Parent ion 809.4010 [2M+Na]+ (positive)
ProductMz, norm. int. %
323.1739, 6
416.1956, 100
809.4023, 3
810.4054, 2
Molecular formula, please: C23H27N3O3. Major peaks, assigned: 416.1956 C23H27N3NaO3+, 323.1739 C18H24N2NaO2+. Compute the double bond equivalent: 12. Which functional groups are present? amide; benzene ring; piperidine; furan. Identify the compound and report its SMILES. Cc1c(C(=O)NCCC2CCCN(C(=O)c3ccc[nH]3)C2)oc2c(C)cccc12. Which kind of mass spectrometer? Bruker timsTOF Pro 2. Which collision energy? stepped 20/40/60 eV. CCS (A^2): 276.7.
